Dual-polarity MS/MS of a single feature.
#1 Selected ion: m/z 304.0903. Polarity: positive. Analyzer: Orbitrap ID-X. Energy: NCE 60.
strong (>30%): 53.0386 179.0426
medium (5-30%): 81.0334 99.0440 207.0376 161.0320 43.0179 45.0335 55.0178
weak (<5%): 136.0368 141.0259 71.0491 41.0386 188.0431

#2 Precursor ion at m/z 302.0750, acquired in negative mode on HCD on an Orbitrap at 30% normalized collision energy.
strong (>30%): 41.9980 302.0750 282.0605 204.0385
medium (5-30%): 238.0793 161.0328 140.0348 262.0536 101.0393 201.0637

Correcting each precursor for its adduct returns 303.0830 from 304.0903 as [M+H]+; 303.0823 from 302.0750 as [M-H]-.
Question: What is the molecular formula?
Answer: C12H12F3N3O3
Question: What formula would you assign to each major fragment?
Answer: from the [M+H]+ precursor, 161.0320 C6H4F3N2+; 99.0440 C5H7O2+; 81.0334 C5H5O+; 53.0386 C4H5+; 43.0179 C2H3O+
Question: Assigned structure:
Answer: Cc1cc(C(F)(F)F)nc(C(=O)NCC2(C(=O)O)CC2)n1
